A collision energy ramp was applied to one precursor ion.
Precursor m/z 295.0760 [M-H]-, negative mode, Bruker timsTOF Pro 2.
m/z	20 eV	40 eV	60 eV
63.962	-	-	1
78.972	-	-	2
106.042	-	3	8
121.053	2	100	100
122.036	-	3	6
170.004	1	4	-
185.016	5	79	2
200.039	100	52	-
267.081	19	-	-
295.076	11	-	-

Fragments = 267.081 C12H15N2O3S-, 200.039 C8H10NO3S-
Formula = C13H16N2O4S
Smiles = COc1ccc(S(=O)(=O)NCCc2cnoc2)cc1C
